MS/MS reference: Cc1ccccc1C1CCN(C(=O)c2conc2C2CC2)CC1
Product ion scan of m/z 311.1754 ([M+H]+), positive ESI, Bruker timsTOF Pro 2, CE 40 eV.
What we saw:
# minor (below 5%)
197.108 169.079 131.087 105.072 96.009 84.082
# intermediate (5-30%)
176.145 80.051 68.015
# dominant (above 30% of base peak)
136.040 108.045
CCS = 179.4
